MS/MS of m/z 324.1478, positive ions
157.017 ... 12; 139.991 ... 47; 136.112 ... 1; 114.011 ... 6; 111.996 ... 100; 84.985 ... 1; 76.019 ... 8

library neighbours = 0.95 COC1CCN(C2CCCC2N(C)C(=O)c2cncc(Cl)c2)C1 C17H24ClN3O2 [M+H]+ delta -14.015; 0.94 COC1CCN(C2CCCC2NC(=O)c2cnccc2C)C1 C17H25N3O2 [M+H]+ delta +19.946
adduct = [M+H]+
formula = C16H22ClN3O2
fragments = 157.017 C6H6ClN2O+, 139.991 C6H3ClNO+, 114.011 C5H5ClN+, 111.996 C5H3ClN+, 76.019 C5H2N+
groups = amide, methoxy, tertiary amine, pyridine, pyrrolidine, aryl chloride
smiles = COC1CCN(C2CCCC2NC(=O)c2cncc(Cl)c2)C1
instrument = Bruker timsTOF Pro 2
collision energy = 60 eV
ccs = 179.6
